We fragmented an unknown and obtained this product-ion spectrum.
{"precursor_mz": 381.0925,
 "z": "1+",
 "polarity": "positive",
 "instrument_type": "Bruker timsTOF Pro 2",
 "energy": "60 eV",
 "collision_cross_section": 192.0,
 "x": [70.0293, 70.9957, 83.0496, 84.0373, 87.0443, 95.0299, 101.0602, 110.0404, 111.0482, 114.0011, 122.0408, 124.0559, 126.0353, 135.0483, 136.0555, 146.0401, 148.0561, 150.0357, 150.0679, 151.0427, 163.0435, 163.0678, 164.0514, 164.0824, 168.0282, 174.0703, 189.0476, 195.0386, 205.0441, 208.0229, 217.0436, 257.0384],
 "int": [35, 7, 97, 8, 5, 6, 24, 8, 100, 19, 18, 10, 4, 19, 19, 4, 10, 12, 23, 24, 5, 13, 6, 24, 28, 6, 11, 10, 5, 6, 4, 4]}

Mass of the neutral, [M+H]+ basis: 381.0925 - 1.0073 = 380.0852 Da
formula_candidates=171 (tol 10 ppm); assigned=C17H17FN2O5S; error=+2.6 ppm; rdbe=10
Explained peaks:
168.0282 C8H7FNS+, loss of C9H11NO5
114.0011 C4H4NOS+, loss of C13H14FNO4
101.0602 C5H9O2+, loss of C12H9FN2O3S
83.0496 C5H7O+, loss of C12H11FN2O4S
70.0293 C3H4NO+, loss of C14H14FNO4S
These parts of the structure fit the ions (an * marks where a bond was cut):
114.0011 *Oc1nc(C)cs1
101.0602 *CC(C)C(*)C(=O)O
83.0496 *C1CC(C)C(*)O1
Verdict: Cc1csc(Oc2ccc(NC(=O)C3CC(C)C(C(=O)O)O3)cc2F)n1 (formula C17H17FN2O5S).
